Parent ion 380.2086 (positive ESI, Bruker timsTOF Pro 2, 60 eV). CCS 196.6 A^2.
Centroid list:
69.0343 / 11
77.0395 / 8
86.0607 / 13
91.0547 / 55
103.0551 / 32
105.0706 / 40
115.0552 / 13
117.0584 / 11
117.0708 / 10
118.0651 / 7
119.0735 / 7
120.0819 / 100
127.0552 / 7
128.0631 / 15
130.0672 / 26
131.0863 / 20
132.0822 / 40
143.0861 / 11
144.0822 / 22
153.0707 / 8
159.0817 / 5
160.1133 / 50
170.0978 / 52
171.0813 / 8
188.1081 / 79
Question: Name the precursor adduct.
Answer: [M+H]+
Question: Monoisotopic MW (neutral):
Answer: 379.2008
Question: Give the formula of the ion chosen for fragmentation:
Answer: C21H26N5O2+
Question: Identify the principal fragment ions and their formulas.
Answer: 188.1081 C12H14NO+, 120.0819 C8H10N+, 91.0547 C7H7+
Question: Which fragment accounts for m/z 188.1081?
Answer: C12H14NO+
Question: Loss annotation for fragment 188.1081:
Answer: C9H12N4O
Question: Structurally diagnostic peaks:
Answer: 91.0547 = benzyl/tropylium
Question: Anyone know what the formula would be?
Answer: C21H25N5O2
Question: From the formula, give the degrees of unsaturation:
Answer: 12
Question: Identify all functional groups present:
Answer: lactam, secondary amine, benzene ring, pyrazole
Question: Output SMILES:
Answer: Cc1c(-c2cc(CNC(CN3CCCC3=O)c3ccccc3)on2)cnn1C
